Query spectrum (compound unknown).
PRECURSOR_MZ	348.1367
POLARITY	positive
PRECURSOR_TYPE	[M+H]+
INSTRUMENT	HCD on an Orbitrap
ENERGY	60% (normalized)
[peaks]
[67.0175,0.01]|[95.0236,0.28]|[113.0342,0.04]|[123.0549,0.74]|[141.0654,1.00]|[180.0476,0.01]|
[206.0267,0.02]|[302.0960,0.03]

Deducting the [M+H]+ adduct from the precursor gives 348.1367 - 1.0073 = 347.1294 Da.
Filtering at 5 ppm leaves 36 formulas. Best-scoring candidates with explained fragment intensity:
C11H22N7O2PS +0.3 ppm, 98%
C14H19F2N3O5 +0.4 ppm, 97%
C10H18FN9O2S +1.7 ppm, 98%
C17H21N3O3S -2.7 ppm, 100%
C17H18FN3O4 +3.7 ppm, 97%
Parsimony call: C17H21N3O3S (-2.7 ppm, RDBE 9) beats C11H22N7O2PS, which covers the fragments equally but needs more heteroatom kinds.
My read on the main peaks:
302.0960 C15H16N3O2S+, loss of ethanol (C2H6O)
123.0549 C6H7N2O+, loss of C11H15NO2S
95.0236 C4H3N2O+, loss of C13H19NO2S
Rough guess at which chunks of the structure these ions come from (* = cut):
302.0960 *C(=O)c1c(NC(=O)c2ccn(CC)n2)sc2c1CCCC2
123.0549 *C(=O)c1ccn(CC)n1
95.0236 *C(=O)c1ccn(*)n1
These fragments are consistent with ethyl 2-{[(1-ethyl-1H-pyrazol-3-yl)carbonyl]amino}-4,5,6,7-tetrahydro-1-benzothiophene-3-carboxylate, C17H21N3O3S (C(=O)(OCC)c1c(NC(=O)c2ccn(CC)n2)sc2c1CCCC2).
